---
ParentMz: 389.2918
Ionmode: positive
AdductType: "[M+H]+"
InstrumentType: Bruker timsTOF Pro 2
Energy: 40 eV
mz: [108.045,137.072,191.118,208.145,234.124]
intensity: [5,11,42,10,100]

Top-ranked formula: C22H36N4O2
Functional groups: tertiary amine; urea; pyridine; piperidine
Suggested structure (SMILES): C(c1cccc(OC(C)(C)C)n1)N1CCC(NC(=O)NC2CCCCC2)CC1
